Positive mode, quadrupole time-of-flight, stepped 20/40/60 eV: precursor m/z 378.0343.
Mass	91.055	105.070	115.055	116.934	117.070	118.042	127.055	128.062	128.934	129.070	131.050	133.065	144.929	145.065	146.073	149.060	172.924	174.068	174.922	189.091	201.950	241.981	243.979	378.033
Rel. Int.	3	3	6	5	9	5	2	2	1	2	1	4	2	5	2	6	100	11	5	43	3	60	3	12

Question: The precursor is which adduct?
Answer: [M+H]+
Question: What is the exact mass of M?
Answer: 377.0263
Question: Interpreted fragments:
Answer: 241.981 C9H9BrNO2+, 189.091 C12H13O2+, 172.924 C5H2BrO2+
Question: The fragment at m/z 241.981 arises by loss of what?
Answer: C8H8O2
Question: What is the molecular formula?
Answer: C17H16BrNO4
Question: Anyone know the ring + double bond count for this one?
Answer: 10
Question: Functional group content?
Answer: amide; benzene ring; pyrrolidine; furan; aryl bromide
Question: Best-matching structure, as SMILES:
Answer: O=C(c1occc1Br)N1CCCC1c1cccc2c1OCCO2
